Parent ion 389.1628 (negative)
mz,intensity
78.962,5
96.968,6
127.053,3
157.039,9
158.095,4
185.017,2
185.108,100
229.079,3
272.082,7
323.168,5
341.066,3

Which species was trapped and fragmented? [M+HCOO]-
What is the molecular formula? C18H21FN4O2
Elemental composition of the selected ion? C19H22FN4O4-
Fragment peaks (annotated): 185.108 C12H13N2-
Identify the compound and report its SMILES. Cc1ccc(C)c(-n2ncc(C(=O)N3CC(F)CC3C(N)=O)c2C)c1
So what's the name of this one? (2S,4R)-1-[1-(2,5-dimethylphenyl)-5-methyl-1H-pyrazole-4-carbonyl]-4-fluoropyrrolidine-2-carboxamide
MS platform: Bruker timsTOF Pro 2
CE: 40 eV
Collision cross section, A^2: 188.3
